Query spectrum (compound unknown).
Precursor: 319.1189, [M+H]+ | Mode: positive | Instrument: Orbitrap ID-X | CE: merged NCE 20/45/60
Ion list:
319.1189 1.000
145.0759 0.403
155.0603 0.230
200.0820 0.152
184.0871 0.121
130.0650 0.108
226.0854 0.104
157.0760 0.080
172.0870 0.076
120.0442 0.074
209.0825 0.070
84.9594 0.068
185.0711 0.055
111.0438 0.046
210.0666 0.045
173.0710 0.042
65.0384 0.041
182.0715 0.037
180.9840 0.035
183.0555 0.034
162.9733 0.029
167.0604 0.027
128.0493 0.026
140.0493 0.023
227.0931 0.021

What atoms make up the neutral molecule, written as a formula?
C18H14N4O2
Candidate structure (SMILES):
Nc1cccc(-c2cc3c(Oc4cccc(O)c4)ncnc3[nH]2)c1
